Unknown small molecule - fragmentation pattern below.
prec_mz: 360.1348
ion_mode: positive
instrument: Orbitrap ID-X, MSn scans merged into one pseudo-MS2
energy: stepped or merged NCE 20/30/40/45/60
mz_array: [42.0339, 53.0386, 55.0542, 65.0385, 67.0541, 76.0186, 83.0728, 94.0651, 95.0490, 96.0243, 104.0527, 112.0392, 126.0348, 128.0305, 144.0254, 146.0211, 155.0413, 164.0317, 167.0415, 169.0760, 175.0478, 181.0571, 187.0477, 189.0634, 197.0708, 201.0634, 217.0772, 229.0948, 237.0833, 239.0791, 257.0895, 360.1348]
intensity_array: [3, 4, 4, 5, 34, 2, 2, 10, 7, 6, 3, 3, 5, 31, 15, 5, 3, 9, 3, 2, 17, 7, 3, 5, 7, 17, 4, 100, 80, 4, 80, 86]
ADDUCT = [M+H]+
PRECURSOR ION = C16H21F3N3OS+
FORMULA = C16H20F3N3OS
SMILES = O=C(C1CCCN(c2ncccc2C(F)(F)F)C1)N1CCSCC1
NAME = 4-{1-[3-(trifluoromethyl)pyridin-2-yl]piperidine-3-carbonyl}thiomorpholine
